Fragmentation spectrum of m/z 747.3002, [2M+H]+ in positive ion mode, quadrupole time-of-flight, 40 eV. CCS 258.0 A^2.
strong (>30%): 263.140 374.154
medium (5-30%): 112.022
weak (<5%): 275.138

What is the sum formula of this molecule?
C19H23N3O3S
What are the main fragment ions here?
263.140 C14H19N2O3+; 112.022 C5H6NS+
Putative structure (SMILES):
n1csc(CN(C)CC2CCN(C(=O)c3cccc(C(=O)O)c3)C2)c1C
